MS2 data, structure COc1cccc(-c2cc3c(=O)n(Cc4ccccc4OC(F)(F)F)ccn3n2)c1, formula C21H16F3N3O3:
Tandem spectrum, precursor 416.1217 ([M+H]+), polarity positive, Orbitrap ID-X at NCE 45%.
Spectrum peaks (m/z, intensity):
109.0446, 100
175.0363, 68 [C8H6F3O+]
241.0842, 23
416.1204, 5 [C21H17F3N3O3+]
213.0895, 3
